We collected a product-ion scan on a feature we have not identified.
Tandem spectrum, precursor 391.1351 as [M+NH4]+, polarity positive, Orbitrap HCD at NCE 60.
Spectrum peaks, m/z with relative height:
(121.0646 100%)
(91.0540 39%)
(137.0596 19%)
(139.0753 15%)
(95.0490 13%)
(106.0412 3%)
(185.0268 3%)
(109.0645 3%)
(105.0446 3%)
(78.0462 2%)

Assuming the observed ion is [M+NH4]+, M is 391.1351 - 18.0338 = 373.1013 Da.
Of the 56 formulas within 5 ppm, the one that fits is C16H23NO5S2 (-1.3 ppm, RDBE 6).
Fragments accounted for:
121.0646 C8H9O+, loss of C8H18N2O4S2
106.0412 C7H6O+, loss of C9H21N2O4S2
91.0540 C7H7+, loss of C9H20N2O5S2
Structure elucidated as COc1ccc(S(=O)(=O)N2CCCC3(CCS(=O)(=O)C3)C2)c(C)c1; its formula is C16H23NO5S2.
